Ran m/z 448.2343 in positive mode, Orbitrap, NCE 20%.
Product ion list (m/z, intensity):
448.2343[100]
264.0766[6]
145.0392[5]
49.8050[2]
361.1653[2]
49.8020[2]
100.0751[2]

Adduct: [M+H]+
Neutral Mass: 447.2270
Precursor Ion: C25H30N5O3+
Fragments: 264.0766 C15H10N3O2+, 145.0392 C8H5N2O+
Formula: C25H29N5O3
Rdbe: 14
Groups: amide; tertiary amine; benzene ring; piperidine; morpholine; imidazole
Smiles: O=C(Nc1cccc(C(=O)N2CCCC(CN3CCOCC3)C2)c1)c1ccc2nc[nH]c2c1
